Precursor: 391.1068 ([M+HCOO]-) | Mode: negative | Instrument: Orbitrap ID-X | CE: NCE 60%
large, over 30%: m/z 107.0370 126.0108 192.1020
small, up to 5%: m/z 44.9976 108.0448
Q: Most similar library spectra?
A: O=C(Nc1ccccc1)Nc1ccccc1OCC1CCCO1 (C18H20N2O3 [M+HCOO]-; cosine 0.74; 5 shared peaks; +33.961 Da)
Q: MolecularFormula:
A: C18H19ClN2O3
Q: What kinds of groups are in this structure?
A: urea, benzene ring, aryl chloride
Q: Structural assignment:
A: O=C(Nc1ccc(Cl)cc1)Nc1cccc(OCC2CCCO2)c1
Q: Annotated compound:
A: N-(4-chlorophenyl)-N'-[3-(tetrahydro-2-furanylmethoxy)phenyl]urea
